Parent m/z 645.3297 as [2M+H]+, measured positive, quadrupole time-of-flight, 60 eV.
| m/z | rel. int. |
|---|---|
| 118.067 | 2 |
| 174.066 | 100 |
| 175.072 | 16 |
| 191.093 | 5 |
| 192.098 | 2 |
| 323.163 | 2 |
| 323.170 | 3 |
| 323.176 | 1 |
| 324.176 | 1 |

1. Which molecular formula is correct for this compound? C16H20F2N4O
2. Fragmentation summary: 191.093 C9H11N4O+; 174.066 C9H8N3O+
3. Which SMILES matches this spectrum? Cn1ccc(-c2cc(C(=O)NC3CCC(C(F)F)CC3)n[nH]2)c1
